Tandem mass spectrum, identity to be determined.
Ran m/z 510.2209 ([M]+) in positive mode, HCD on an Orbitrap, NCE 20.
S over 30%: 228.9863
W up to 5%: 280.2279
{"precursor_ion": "C26H41BrNO4+", "fragments": "280.2279 C17H30NO2+, 228.9863 C9H10BrO2+", "formula": "C26H41BrNO4+", "class": "Prenol lipids / Monoterpenoids", "groups": "methoxy; quaternary ammonium; benzene ring; morpholine; aryl bromide", "smiles": "COc1cc(Br)c(C[N+]2(CCOCCC3CCC4CC3C4(C)C)CCOCC2)cc1OC", "name": "Pinaverium"}
